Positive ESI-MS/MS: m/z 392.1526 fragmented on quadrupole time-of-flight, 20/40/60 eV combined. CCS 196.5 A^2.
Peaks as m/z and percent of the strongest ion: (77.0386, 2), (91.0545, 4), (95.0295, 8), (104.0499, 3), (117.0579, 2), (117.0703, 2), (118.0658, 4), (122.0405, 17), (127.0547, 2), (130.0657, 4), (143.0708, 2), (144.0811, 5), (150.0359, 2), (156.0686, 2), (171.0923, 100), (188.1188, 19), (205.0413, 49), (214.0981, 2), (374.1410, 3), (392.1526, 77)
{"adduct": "[M+H]+", "neutral_mass": "391.1445", "precursor_ion": "C21H19FN5O2+", "fragments": "205.0413 C10H6FN2O2+; 188.1188 C11H14N3+; 95.0295 C6H4F+", "diagnostic_ions": "77.0386 = phenyl", "formula": "C21H18FN5O2", "rdbe": "15", "groups": "amide, phenol, benzene ring, pyrazole, aryl fluoride", "smiles": "O=C(NCCc1ccn(-c2ccccc2)n1)c1nn(-c2ccc(F)cc2)cc1O"}
